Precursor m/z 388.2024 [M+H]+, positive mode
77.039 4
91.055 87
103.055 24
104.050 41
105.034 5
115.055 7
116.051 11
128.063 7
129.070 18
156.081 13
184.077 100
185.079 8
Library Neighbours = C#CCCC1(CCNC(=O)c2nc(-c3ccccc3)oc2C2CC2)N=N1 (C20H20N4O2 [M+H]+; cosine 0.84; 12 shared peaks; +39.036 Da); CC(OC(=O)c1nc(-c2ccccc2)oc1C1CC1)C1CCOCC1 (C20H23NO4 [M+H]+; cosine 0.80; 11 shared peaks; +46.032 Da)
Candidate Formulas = C24H25N3O2 (+1.2 ppm), C22H30NO3P (-3.1 ppm), C14H26FN9OS (-3.6 ppm), C16H26FN5O5 (+8.6 ppm); 73 CHNOPSFCl formulas within 10 ppm
Formula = C24H25N3O2
Smiles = O=C(c1nc(-c2ccccc2)oc1C1CC1)N1CCN(Cc2ccccc2)CC1
Instrument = Bruker timsTOF Pro 2
Collision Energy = 60 eV
Ccs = 205.6
